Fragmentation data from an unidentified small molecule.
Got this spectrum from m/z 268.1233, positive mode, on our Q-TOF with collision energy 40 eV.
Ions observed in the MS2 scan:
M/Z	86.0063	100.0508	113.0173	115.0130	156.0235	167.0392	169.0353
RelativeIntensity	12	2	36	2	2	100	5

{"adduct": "[M+H]+", "formula": "C11H17N5OS", "smiles": "Cc1cn2nc(NCC(=O)NC(C)(C)C)sc2n1"}
